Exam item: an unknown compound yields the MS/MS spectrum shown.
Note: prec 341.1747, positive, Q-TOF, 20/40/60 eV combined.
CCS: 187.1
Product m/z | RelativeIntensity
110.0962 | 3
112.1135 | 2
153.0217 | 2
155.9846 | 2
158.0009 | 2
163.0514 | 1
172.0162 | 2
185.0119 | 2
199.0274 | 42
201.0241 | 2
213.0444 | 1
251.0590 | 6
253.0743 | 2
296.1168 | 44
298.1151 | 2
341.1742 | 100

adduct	[M+H]+
formula	C16H25ClN4O2
groups	carboxylic acid; tertiary amine; aniline nitrogen; pyridine; pyrrolidine; aryl chloride
smiles	CN(C)CC1CN(c2ncc(C(=O)O)cc2Cl)CC1CN(C)C
